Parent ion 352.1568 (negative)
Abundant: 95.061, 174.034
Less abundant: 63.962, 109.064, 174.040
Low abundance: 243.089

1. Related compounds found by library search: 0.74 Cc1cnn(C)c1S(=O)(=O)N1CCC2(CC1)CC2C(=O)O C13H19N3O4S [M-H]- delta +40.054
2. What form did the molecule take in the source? [M-H]-
3. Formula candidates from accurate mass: C14H23N7O2S (+1.9 ppm), C21H24ClN3 (-5.1 ppm), C15H32NO2PS2 (+8.1 ppm); 49 CHNOPSFCl formulas within 10 ppm
4. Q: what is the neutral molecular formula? C14H23N7O2S
5. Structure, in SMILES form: C1CN(S(=O)(=O)c2cn(C)c(C)n2)CCN1Cc1n[nH]c(CC)n1
6. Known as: 1-[(1,2-dimethyl-1H-imidazol-4-yl)sulfonyl]-4-[(5-ethyl-1H-1,2,4-triazol-3-yl)methyl]piperazine
7. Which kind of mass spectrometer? Bruker timsTOF Pro 2
8. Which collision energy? 60 eV
9. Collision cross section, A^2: 175.9
